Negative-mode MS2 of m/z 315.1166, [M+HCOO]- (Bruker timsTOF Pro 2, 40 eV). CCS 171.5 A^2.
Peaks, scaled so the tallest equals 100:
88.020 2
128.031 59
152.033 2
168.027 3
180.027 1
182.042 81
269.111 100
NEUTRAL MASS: 270.1180
PRECURSOR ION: C14H17F2N2O4-
FRAGMENTS: 269.111 C13H15F2N2O2-; 182.042 C9H6F2NO-; 128.031 C6H4F2N-
NEUTRAL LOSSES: CH2O2 (formic acid from the adduct) to 269.111
FORMULA: C13H16F2N2O2
RDBE: 6
GROUPS: amide, tertiary amine, benzene ring, morpholine, aryl fluoride
SMILES: O=C(CCN1CCOCC1)Nc1ccc(F)c(F)c1
